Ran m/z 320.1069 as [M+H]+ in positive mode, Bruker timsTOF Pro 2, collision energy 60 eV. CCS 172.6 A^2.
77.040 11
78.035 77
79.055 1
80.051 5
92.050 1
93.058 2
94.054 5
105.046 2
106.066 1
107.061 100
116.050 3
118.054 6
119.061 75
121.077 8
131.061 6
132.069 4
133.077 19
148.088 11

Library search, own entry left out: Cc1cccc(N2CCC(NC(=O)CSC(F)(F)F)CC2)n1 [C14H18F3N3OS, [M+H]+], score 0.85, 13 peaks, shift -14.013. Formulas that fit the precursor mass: C10H20F3N3OS2 (-1.1 ppm), C15H17N3O3S (+1.8 ppm), C15H17F4NS (-6.8 ppm), C14H20Cl2FN3 (-6.9 ppm), C11H23ClFNO4S (-7.6 ppm); 60 CHNOPSFCl formulas within 10 ppm. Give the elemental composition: C15H17N3O3S. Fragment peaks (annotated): 148.088 C8H10N3+, 133.077 C8H9N2+, 119.061 C7H7N2+, 107.061 C6H7N2+, 78.035 C5H4N+. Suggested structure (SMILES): COc1ccccc1S(=O)(=O)NC1CN(c2ccccn2)C1.
